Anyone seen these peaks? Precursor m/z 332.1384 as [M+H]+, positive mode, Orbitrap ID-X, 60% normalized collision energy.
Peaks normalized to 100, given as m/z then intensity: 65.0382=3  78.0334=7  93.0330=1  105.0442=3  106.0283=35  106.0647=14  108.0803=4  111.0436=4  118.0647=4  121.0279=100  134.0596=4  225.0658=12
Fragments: 225.0658 C13H9N2O2+, 134.0596 C8H8NO+, 118.0647 C8H8N+, 108.0803 C7H10N+, 106.0647 C7H8N+, 106.0283 C6H4NO+, 105.0442 C6H5N2+, 78.0334 C5H4N+
Formula: C20H17N3O2
Smiles: CN(C(=O)c1ccc(NC(=O)c2ccncc2)cc1)c1ccccc1
